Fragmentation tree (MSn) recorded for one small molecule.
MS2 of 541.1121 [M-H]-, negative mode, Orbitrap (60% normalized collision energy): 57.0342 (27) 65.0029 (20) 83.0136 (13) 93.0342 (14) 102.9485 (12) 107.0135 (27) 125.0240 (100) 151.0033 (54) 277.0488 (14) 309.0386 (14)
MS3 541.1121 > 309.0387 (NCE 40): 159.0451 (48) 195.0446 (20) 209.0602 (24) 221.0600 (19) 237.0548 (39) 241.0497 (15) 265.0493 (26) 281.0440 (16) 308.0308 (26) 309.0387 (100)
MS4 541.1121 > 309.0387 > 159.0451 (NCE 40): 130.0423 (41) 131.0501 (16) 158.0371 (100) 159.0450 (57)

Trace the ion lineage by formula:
C30H21O10- -(C13H12O4)-> C17H9O6- -(C7H2O4)-> C10H7O2-
- What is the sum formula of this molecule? C30H22O10
- Identified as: Chamaejasmine
- Best-matching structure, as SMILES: O1c2cc(O)cc(O)c2C(=O)C(C2C(=O)c3c(O)cc(O)cc3OC2c2ccc(O)cc2)C1c1ccc(O)cc1
